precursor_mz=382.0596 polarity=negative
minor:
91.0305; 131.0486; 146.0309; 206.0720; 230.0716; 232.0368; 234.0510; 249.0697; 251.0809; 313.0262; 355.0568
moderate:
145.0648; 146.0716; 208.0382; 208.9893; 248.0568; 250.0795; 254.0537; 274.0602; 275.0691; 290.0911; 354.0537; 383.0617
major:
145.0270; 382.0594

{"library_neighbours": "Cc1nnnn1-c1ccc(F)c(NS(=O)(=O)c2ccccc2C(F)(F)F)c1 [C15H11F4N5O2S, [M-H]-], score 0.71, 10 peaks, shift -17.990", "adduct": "[M-H]-", "formula": "C15H12F3N5O2S", "fragments": "208.9893 C7H4F3O2S-, 145.0270 C7H4F3-", "rdbe": "11", "smiles": "Cc1nnnn1-c1cccc(NS(=O)(=O)c2ccccc2C(F)(F)F)c1", "name": "N-[3-(5-methyl-1H-1,2,3,4-tetrazol-1-yl)phenyl]-2-(trifluoromethyl)benzene-1-sulfonamide", "instrument": "Bruker timsTOF Pro 2", "collision_energy": "20/40/60 eV combined", "ccs": "175.9"}
